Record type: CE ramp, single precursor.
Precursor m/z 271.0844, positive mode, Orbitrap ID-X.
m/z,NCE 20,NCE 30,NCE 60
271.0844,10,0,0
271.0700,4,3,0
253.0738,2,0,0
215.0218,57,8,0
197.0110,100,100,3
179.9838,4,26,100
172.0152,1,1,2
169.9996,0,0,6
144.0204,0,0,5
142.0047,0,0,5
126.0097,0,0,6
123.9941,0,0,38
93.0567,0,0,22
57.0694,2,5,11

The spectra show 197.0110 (C8H6ClN2O2+) as the strongest signal at low energy, with 179.9838 (C8H3ClNO2+) taking its place at high energy.
Question: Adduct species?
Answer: [M+H]+
Question: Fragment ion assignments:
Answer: 215.0218 C8H8ClN2O3+; 197.0110 C8H6ClN2O2+; 179.9838 C8H3ClNO2+; 93.0567 C6H7N+; 57.0694 C4H9+
Question: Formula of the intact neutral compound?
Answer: C12H15ClN2O3
Question: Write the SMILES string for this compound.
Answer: CC(C)(C)NC(=O)Nc1ccc(Cl)c(C(=O)O)c1
